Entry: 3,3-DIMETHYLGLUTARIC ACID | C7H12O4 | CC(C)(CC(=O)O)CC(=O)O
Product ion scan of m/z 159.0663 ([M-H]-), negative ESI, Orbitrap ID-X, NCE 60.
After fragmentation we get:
41.0029   45 [C2HO-] / 44.9978   100 [CHO2-] / 59.0134   30 [C2H3O2-] / 115.0759   35 [C6H11O2-]
